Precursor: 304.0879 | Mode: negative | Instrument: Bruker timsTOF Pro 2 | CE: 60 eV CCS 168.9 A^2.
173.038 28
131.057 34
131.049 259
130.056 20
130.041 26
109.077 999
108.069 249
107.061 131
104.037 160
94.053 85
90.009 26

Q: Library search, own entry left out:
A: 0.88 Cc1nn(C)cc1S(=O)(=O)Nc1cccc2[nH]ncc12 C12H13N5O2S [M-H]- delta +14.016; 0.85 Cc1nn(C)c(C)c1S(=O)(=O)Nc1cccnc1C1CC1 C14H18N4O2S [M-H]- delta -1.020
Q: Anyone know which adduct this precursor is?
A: [M-H]-
Q: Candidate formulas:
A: C13H15N5O2S (+1.7 ppm), C9H21ClFN3O3S (-8.0 ppm), C13H12FN5O3 (+9.0 ppm), C11H14F3N5S (+9.8 ppm); 48 CHNOPSFCl formulas within 10 ppm
Q: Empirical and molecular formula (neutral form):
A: C13H15N5O2S
Q: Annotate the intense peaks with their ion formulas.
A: 109.077 C6H9N2-, 108.069 C6H8N2-, 107.061 C6H7N2-, 94.053 C5H6N2-
Q: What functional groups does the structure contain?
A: aniline nitrogen, sulfonamide, benzene ring, pyrazole
Q: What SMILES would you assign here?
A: Cc1nn(C)c(C)c1S(=O)(=O)Nc1cccc2[nH]ncc12
Q: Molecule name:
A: N-(1H-indazol-4-yl)-1,3,5-trimethyl-1H-pyrazole-4-sulfonamide
